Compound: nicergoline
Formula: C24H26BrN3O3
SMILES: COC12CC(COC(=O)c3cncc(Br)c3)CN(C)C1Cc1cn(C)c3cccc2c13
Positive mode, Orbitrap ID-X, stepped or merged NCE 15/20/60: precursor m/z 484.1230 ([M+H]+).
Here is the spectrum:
182.0963|50%[C13H12N+] 196.0992|26%[C13H12N2+] 211.1227|44%[C14H15N2+] 221.1071|47%[C15H13N2+] 235.1226|52%[C16H15N2+] 236.1305|24%[C16H16N2+] 251.1538|31%[C17H19N2+] 452.0966|100%[C23H23BrN3O2+]
